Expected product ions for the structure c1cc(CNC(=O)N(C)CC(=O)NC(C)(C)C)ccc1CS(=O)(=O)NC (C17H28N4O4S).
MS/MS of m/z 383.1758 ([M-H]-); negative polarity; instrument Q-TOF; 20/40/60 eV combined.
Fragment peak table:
strong (>30%): 143.119 239.050 288.173
medium (5-30%): 383.177 93.997 118.066 87.056 132.082
weak (<5%): 72.082
